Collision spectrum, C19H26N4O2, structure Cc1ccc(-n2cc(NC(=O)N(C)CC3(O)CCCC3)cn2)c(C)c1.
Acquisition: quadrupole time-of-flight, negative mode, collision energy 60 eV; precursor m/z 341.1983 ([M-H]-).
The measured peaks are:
```
moz:81.0349 i:11
moz:83.0504 i:19
moz:85.0661 i:8
moz:128.1076 i:10
moz:130.0663 i:45
moz:155.0608 i:100
moz:157.0766 i:84
moz:185.0713 i:27
```
CCS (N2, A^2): 195.8
